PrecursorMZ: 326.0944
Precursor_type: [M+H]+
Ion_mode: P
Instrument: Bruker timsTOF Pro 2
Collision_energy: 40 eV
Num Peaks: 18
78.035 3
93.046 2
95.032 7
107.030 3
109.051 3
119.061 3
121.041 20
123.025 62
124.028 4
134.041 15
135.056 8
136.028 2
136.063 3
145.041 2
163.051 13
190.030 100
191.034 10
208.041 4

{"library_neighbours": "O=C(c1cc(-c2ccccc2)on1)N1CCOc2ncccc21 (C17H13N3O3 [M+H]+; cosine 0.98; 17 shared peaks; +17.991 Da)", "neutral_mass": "325.0863", "formula": "C17H12FN3O3", "groups": "amide, benzene ring, pyridine, aryl fluoride", "smiles": "O=C(c1cc(-c2ccccc2F)on1)N1CCOc2ncccc21"}
